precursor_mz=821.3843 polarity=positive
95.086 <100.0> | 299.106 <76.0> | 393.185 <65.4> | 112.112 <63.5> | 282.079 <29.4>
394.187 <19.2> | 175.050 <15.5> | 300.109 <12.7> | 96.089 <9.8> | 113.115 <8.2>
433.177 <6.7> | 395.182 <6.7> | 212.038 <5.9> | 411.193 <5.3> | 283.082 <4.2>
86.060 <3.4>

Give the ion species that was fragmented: [2M+H]+
Formula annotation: C20H30N2O5S
What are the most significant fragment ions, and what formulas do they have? 299.106 C13H19N2O4S+; 282.079 C13H16NO4S+; 212.038 C9H10NO3S+; 112.112 C7H14N+; 95.086 C7H11+
Structure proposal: CC1(CO)CCCC1NC(=O)CCc1ccc(S(=O)(=O)N2CCOCC2)cc1
Structure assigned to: N-[2-(hydroxymethyl)-2-methylcyclopentyl]-3-[4-(morpholine-4-sulfonyl)phenyl]propanamide
Instrument: Bruker timsTOF Pro 2
Collision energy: 60 eV
CCS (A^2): 279.2
